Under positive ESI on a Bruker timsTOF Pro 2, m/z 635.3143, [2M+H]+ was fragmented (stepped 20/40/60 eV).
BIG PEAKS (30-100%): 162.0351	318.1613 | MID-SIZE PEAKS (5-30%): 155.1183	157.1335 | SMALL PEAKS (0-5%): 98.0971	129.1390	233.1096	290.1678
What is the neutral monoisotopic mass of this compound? 317.1540. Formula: C17H20FN3O2. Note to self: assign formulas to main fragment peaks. 318.1613 C17H21FN3O2+; 162.0351 C9H5FNO+; 157.1335 C8H17N2O+. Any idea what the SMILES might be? O=C(c1cc2c(F)cccc2[nH]1)N1CCCN(CCC)C(=O)C1. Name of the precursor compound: 4-(4-fluoro-1H-indole-2-carbonyl)-1-propyl-1,4-diazepan-2-one.
